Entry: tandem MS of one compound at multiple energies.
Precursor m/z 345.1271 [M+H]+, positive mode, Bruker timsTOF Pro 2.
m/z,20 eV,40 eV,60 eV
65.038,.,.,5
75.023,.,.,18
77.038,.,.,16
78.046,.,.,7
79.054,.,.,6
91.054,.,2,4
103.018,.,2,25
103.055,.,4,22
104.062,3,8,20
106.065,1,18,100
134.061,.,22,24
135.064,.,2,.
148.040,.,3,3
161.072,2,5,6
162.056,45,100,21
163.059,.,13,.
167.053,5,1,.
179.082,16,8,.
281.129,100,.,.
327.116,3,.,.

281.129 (C17H17N2O2+) rules the low-energy spectrum, and 106.065 (C7H8N+) rules the high-energy one.
Question: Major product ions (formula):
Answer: 281.129 C17H17N2O2+; 179.082 C9H11N2O2+; 162.056 C9H8NO2+; 134.061 C8H8NO+; 106.065 C7H8N+; 104.062 C8H8+; 103.055 C8H7+; 103.018 C7H3O+
Question: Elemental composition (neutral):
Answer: C18H20N2O3S
Question: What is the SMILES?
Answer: CNC(=O)c1cccc(C(=O)NC(CS(C)=O)c2ccccc2)c1
